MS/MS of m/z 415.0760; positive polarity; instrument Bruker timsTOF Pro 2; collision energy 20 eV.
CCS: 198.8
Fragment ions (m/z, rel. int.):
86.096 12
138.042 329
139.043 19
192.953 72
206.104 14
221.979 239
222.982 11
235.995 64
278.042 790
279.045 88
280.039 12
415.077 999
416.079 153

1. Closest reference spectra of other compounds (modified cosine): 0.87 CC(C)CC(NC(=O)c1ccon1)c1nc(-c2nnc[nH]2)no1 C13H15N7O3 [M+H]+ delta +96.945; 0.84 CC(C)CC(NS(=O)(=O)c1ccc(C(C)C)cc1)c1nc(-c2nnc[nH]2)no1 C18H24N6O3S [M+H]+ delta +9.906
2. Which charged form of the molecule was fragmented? [M+H]+
3. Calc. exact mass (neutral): 414.0677
4. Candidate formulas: C23H20ClFS2 (+2.0 ppm), C15H16ClFN6O3S (+2.4 ppm), C23H14F4OS (-3.4 ppm); 285 CHNOPSFCl formulas within 10 ppm
5. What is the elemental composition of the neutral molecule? C15H16ClFN6O3S
6. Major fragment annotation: 278.042 C11H14ClFNO2S+; 221.979 C7H6ClFNO2S+; 192.953 C6H3ClFO2S+; 138.042 C4H4N5O+
7. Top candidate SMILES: CC(C)CC(NS(=O)(=O)c1ccc(F)c(Cl)c1)c1nc(-c2nnc[nH]2)no1
